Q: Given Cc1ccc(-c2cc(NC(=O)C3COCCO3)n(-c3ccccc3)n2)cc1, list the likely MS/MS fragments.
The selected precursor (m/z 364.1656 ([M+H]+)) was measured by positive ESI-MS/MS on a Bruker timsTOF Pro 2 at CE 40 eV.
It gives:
Abundant (over 30%) | 250.135 [C16H16N3+] / 276.114 [C17H14N3O+]
Less abundant (5 to 30%) | 233.108 [C16H13N2+] / 274.135 [C18H16N3+] / 336.172 [C20H22N3O2+] / 364.167 [C21H22N3O3+]
Low abundance (up to 5%) | 133.077 / 209.109
Collision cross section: 193.1
